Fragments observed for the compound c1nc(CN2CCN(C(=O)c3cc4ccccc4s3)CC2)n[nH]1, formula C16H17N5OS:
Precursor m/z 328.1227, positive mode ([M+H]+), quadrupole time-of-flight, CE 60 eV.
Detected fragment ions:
strong (>30%): 161.0060 [C9H5OS+] 133.0110 [C8H5S+] 89.0387
CCS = 183.7
